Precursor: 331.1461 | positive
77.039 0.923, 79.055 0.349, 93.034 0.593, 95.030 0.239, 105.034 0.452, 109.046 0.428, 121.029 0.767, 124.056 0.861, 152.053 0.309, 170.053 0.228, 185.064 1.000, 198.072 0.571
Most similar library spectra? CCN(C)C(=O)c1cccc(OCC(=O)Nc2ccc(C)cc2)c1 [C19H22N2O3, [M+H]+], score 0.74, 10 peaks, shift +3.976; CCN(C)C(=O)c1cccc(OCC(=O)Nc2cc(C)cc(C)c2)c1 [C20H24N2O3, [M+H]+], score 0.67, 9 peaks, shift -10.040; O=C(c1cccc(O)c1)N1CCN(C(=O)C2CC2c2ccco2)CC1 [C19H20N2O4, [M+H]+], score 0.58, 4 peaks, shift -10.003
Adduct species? [M+H]+
Deduce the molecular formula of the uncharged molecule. C18H19FN2O3
Which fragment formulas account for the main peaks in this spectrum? 198.072 C13H9FN+, 152.053 C8H7FNO+, 124.056 C7H7FN+, 109.046 C7H6F+, 95.030 C6H4F+
Anyone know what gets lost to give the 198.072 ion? C5H11NO3
Any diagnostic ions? 109.046 = fluorobenzyl
Predicted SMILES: c1ccc(C(=O)N(C)CC)cc1OCC(=O)Nc1cccc(F)c1
Instrument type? Bruker timsTOF Pro 2
Energy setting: 60 eV
Collision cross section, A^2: 176.5
